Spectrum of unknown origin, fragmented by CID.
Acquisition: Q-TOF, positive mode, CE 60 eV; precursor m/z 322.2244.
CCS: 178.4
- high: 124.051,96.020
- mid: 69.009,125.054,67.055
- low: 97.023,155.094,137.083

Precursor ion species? [M+H]+
What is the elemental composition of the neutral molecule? C16H27N5O2
Proposed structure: CCn1ncc(C(=O)N(C)C2CCCC2N2CCC(OC)C2)n1
